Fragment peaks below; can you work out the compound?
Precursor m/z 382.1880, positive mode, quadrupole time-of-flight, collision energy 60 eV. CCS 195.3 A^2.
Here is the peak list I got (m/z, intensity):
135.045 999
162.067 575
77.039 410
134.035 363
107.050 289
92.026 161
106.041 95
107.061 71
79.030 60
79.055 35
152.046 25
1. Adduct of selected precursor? [M+H]+
2. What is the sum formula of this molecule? C20H23N5O3
3. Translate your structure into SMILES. COc1ccc(C(=O)N2CCN(C(=O)Nc3cnc(C4CC4)nc3)CC2)cc1
4. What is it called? N-(2-cyclopropylpyrimidin-5-yl)-4-(4-methoxybenzoyl)piperazine-1-carboxamide
